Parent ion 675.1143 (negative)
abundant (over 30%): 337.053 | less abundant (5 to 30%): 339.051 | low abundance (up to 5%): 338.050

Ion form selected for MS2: [2M-H]-
Molecular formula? C14H15ClN4O2S
The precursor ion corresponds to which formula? C28H29Cl2N8O4S2-
Fragment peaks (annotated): 337.053 C14H14ClN4O2S-
MS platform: Bruker timsTOF Pro 2
Collision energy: 20 eV
CCS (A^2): 245.2
